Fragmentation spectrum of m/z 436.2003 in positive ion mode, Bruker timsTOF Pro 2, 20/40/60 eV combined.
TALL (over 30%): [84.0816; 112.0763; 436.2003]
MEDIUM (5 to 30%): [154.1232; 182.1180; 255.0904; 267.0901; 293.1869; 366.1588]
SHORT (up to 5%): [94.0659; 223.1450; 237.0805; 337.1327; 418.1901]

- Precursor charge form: [M+H]+
- From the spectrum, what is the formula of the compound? C22H30ClN3O4
- Inferred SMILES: N(C(=O)C1CCN(C(=O)C2CCCN(C(=O)CCC)C2)CC1)c1cc(Cl)ccc1O
